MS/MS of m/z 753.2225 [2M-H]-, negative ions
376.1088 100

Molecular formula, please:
C16H19N5O4S
Assign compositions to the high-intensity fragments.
376.1088 C16H18N5O4S-
MS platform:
Bruker timsTOF Pro 2
Collision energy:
40 eV
CCS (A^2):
254.4
